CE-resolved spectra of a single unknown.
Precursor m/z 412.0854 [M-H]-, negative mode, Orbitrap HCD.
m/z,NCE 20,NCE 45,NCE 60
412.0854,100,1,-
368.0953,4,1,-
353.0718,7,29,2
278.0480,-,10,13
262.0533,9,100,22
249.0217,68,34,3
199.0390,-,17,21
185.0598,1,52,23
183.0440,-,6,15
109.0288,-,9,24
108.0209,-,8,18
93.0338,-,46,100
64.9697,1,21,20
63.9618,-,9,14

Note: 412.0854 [C21H18NO6S-] is the top peak at low CE, replaced by 93.0338 [C6H5O-] once the energy is high.
Propose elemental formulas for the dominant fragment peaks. 353.0718 C19H15NO4S-; 278.0480 C13H12NO4S-; 262.0533 C13H12NO3S-; 249.0217 C12H9O4S-; 185.0598 C12H9O2-; 183.0440 C12H7O2-; 109.0288 C6H5O2-; 108.0209 C6H4O2-. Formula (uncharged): C21H19NO6S. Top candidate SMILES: c1cc(S(=O)(=O)NCc2ccc(C(=O)O)cc2)ccc1Oc1ccccc1OC.
